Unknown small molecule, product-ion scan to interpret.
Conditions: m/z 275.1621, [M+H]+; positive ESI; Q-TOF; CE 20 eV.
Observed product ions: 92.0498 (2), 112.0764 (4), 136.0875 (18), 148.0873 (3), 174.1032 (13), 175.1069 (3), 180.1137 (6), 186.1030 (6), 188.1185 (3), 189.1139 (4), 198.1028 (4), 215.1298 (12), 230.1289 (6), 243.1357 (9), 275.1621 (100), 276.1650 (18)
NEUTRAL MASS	274.1542
PRECURSOR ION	C13H19N6O+
FRAGMENTS	243.1357 C12H15N6+; 188.1185 C11H14N3+; 186.1030 C11H12N3+; 180.1137 C9H14N3O+; 174.1032 C10H12N3+; 148.0873 C8H10N3+; 136.0875 C7H10N3+
NEUTRAL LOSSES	CH4O (methanol) to 243.1357
FORMULA	C13H18N6O
RDBE	8
GROUPS	methoxy, aniline nitrogen, pyrrolidine, pyrimidine
SMILES	c1(C)cc(C)nc(N2CC(OC)C(c3c[nH]nn3)C2)n1
